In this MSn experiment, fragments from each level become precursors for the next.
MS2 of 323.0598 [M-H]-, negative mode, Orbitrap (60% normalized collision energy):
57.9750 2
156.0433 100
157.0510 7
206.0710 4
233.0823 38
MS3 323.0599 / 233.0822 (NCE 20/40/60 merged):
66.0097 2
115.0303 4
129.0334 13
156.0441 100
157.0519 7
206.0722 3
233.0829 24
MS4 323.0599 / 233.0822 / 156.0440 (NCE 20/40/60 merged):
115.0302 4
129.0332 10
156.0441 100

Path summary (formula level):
C16H11N4O2S-, minus C2H2O2S gives C14H9N4-, minus C6H5 gives C8H4N4-
{"formula": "C16H12N4O2S", "smiles": "O=C(O)CSc1nnc2n(-c3ccccc3)c3ccccc3n12"}
